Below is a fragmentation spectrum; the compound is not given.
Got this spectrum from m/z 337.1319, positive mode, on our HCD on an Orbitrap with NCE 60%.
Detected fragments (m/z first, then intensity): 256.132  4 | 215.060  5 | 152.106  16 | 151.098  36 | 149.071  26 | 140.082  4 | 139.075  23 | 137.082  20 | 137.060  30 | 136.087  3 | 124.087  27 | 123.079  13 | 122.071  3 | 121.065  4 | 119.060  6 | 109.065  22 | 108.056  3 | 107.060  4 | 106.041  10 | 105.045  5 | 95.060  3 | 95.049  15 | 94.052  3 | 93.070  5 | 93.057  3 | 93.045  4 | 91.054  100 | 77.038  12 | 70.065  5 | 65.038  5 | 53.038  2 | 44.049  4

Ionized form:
[M+H]+
Empirical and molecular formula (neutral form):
C15H20N4O3S
Structure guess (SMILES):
COc1ccc(S(=O)(=O)NCc2nccc(N(C)C)n2)cc1C
